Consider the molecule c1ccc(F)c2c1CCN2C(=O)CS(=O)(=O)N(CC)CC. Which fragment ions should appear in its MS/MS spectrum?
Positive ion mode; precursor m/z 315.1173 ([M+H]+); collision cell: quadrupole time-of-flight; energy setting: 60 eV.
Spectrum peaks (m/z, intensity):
150.072  1.00 C9H9FN+; 135.048  0.63 C5H11O2S+; 130.066  0.32 C9H8N+; 103.055  0.30; 138.072  0.27 C8H9FN+; 109.045  0.10 C7H6F+; 148.056  0.10 C9H7FN+; 91.055  0.09; 123.061  0.09 C8H8F+; 133.045  0.08; 118.066  0.08 C8H8N+; 149.063  0.07; 77.039  0.07; 104.053  0.06 C4H10NS+; 117.058  0.05 C8H7N+; 122.045  0.04
